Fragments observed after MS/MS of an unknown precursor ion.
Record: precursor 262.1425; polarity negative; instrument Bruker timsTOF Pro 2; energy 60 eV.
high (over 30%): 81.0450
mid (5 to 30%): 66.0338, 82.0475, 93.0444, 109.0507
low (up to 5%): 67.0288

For [M-H]- the neutral molecule weighs 262.1425 + 1.0073 = 263.1498.
12 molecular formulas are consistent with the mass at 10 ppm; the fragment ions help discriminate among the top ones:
C11H17N7O +1.2 ppm, 95%
C8H18FN7O2 -3.1 ppm, 95%
C9H22N5O2P -5.1 ppm, 95%
C10H21N3O5 +6.3 ppm, 90%
Candidate C11H17N7O preferred (+1.2 ppm, RDBE 7); candidates such as C8H18FN7O2 achieve the same coverage only with more heteroatom kinds.
Fragment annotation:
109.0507 C4H5N4-, loss of C7H11N3O
93.0444 C5H5N2-, loss of C6H11N5O
67.0288 C3H3N2-, loss of C8H13N5O
66.0338 C4H4N-, loss of C7H12N6O
Substructure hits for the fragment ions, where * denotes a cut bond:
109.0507 *C(C)(C)c1nnn[nH]1
67.0288 *c1ccn(*)n1
The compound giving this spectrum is 1-(propan-2-yl)-N-[2-(1H-1,2,3,4-tetrazol-5-yl)propan-2-yl]-1H-pyrazole-3-carboxamide, C11H17N7O, SMILES CC(C)n1ccc(C(=O)NC(C)(C)c2nnn[nH]2)n1.
